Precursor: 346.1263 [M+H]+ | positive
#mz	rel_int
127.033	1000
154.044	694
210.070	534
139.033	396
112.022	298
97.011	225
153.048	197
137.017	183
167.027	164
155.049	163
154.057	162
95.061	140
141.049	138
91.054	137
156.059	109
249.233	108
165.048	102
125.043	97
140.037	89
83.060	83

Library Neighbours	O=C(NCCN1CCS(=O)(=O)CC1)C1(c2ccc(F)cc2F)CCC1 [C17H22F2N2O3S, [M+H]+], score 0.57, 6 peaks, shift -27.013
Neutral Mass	345.1181
Candidate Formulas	C13H19F4NO5 (-2.6 ppm), C14H23N3O3S2 (+2.7 ppm), C10H19F3N5O3P (+3.7 ppm), C12H25FNO5PS (+4.4 ppm); 69 CHNOPSFCl formulas within 10 ppm
Formula	C14H23N3O3S2
Precursor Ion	C14H24N3O3S2+
Fragments	210.070 C9H12N3OS+; 154.044 C6H8N3S+; 139.033 C6H7N2S+; 127.033 C5H7N2S+; 112.022 C5H6NS+
Smiles	CC(C(=O)N1CCc2nc(NS(C)(=O)=O)sc2C1)C(C)(C)C
Name	N-[5-(2,3,3-trimethylbutanoyl)-4H,5H,6H,7H-[1,3]thiazolo[5,4-c]pyridin-2-yl]methanesulfonamide
Instrument	Bruker timsTOF Pro 2
Collision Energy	60 eV
Ccs	187.8
